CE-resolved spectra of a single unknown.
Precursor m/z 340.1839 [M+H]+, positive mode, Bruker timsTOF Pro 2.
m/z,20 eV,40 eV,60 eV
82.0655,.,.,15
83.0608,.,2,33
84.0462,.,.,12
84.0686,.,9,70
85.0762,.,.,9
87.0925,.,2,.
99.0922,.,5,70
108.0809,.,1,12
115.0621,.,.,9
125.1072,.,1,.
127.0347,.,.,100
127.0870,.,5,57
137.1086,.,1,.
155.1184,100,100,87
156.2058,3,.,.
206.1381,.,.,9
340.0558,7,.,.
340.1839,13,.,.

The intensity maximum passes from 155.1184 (C8H15N2O+) at low energy to 127.0347 (C7H5F2+) at high energy.
1. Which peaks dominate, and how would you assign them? 155.1184 C8H15N2O+, 127.0870 C6H11N2O+, 127.0347 C7H5F2+, 108.0809 C7H10N+, 99.0922 C5H11N2+, 84.0686 C4H8N2+, 84.0462 C4H6NO+, 83.0608 C4H7N2+
2. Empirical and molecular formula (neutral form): C17H23F2N3O2
3. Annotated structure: c1(F)ccc(CN(C)C(=O)C2(N3CCNCC3)CCOC2)c(F)c1
